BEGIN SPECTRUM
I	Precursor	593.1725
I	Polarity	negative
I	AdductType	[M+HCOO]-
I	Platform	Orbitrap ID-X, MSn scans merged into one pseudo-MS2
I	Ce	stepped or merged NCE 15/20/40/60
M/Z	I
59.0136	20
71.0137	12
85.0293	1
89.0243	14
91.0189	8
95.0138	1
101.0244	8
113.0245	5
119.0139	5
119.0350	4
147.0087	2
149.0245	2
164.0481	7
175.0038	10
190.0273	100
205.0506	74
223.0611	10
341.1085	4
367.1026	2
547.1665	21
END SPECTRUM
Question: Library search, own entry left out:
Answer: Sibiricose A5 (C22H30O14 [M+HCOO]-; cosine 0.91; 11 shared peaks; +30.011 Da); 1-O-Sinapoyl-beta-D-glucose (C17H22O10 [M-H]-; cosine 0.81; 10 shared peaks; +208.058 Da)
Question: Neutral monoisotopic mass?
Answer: 548.1741
Question: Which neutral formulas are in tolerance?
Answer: C23H32O15 (+0.3 ppm), C24H27F3N8S2 (-1.7 ppm), C21H35Cl2F5O6 (+2.2 ppm), C31H24F4N2O3 (+3.6 ppm), C35H27F2O2P (+4.8 ppm); 303 CHNOPSFCl formulas within 5 ppm
Question: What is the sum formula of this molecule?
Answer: C23H32O15
Question: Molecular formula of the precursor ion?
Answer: C24H33O17-
Question: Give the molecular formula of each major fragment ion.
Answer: 547.1665 C23H31O15-, 205.0506 C11H9O4-, 190.0273 C10H6O4-, 89.0243 C3H5O3-, 59.0136 C2H3O2-
Question: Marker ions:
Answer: 113.0245 = hexuronic-acid or hexose ring fragment, 59.0136 = acetate or sugar cross-ring ion
Question: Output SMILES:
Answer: COc1cc(C=CC(=O)OC2C(O)C(CO)OC2(CO)OC2OC(CO)C(O)C(O)C2O)cc(OC)c1O
Question: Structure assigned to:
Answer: Sibiricose A6
